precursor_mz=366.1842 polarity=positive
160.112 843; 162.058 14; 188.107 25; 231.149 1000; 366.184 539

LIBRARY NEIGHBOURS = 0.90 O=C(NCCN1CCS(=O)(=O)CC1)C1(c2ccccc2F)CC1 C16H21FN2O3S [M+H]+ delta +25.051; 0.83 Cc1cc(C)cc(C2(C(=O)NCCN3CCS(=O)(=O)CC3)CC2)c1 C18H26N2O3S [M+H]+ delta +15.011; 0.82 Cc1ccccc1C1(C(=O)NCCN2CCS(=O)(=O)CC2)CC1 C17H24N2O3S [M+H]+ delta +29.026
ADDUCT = [M+H]+
FORMULA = C18H27N3O3S
PRECURSOR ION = C18H28N3O3S+
SMILES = CN(C)c1ccc(C2(C(=O)NCCN3CCS(=O)(=O)CC3)CC2)cc1
INSTRUMENT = Orbitrap ID-X
COLLISION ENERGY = 20% (normalized)
